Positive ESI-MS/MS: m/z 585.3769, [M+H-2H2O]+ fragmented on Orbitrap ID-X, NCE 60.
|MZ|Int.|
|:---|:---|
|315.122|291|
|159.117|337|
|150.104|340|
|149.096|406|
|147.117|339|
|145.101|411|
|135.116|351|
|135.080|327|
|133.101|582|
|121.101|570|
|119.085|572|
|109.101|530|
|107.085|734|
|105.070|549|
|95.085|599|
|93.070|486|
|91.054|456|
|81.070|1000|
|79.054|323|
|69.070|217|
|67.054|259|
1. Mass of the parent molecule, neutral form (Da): 620.3924
2. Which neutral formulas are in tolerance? C34H51F3N4O3 (-0.9 ppm), C29H54F6N4OS (-2.4 ppm), C35H56O9 (-2.7 ppm), C24H55ClF2N10O2S (+3.3 ppm); 136 CHNOPSFCl formulas within 5 ppm
3. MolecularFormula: C35H56O9
4. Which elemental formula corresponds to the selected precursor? C35H53O7+
5. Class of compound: Lipids and lipid-like molecules > Prenol lipids > Triterpenoids
6. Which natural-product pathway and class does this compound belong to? Terpenoids > Triterpenoids > Dammarane and Protostane triterpenoids
7. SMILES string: C=C(C)C(O)CCC(C)(O)C1(O)CCC2(C)C1C(OC(C)=O)CC1C3(C)CCC(OC(=O)CC(=O)O)C(C)(C)C3CCC12C
8. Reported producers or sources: Betula pendula
